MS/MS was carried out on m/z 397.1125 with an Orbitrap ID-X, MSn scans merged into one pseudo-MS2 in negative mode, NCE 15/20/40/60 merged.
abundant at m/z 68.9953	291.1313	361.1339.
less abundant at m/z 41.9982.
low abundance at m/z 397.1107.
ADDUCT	[M+Cl]-
NEUTRAL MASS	362.1429
FRAGMENTS	361.1339 C14H19F6N2O2-, 291.1313 C11H17F6N2-, 68.9953 CF3-, 41.9982 CNO-
DIAGNOSTIC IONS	41.9982 = cyanate
FORMULA	C14H20F6N2O2
RDBE	3
GROUPS	amide; trifluoromethyl
SMILES	CC1(C)CC(NC(=O)C(F)(F)F)CC(C)(CNC(=O)C(F)(F)F)C1
